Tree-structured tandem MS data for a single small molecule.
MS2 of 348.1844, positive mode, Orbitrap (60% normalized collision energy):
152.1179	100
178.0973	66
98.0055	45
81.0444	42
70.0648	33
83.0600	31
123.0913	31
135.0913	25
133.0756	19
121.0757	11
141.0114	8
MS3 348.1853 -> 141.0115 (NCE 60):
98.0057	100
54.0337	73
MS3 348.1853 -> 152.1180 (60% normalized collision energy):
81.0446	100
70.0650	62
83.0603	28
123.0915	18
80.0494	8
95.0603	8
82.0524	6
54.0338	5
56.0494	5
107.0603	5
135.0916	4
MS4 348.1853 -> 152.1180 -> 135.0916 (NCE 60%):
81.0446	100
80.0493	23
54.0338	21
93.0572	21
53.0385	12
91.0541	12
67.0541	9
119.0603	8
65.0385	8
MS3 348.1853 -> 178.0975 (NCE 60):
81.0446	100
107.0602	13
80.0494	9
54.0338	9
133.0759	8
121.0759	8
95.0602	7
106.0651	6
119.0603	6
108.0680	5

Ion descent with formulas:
C17H26N5OS+ -(C12H21N3)-> C5H5N2OS+
C17H26N5OS+ -(C9H12N2OS)-> C8H14N3+ -(H3N)-> C8H11N2+
C17H26N5OS+ -(C8H14N2S)-> C9H12N3O+
{"adduct": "[M+H]+", "formula": "C17H25N5OS", "smiles": "CC(C)(C)n1cncc1C1CCCN(C(=O)NCc2nccs2)C1"}
